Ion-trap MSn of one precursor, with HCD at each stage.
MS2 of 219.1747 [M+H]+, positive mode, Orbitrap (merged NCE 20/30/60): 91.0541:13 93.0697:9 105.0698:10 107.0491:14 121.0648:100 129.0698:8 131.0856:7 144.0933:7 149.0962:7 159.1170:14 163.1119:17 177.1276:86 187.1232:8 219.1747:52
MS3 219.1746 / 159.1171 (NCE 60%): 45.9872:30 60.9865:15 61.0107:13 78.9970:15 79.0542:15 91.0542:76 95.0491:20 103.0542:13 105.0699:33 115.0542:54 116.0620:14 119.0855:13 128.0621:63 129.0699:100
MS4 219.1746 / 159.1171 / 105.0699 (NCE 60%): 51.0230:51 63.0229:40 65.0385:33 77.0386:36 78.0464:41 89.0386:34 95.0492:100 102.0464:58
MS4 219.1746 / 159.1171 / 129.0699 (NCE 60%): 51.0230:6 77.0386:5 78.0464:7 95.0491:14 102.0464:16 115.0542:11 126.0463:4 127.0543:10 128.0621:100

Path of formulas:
C15H23O+, minus C3H8O gives C12H15+, minus C4H6 gives C8H9+
C15H23O+, minus C3H8O gives C12H15+, minus C2H6 gives C10H9+
formula	C15H22O
class	Sesquiterpenoids
name	Aristolone
smiles	CC1CCCC2=CC(=O)C3C(C3(C)C)C21C
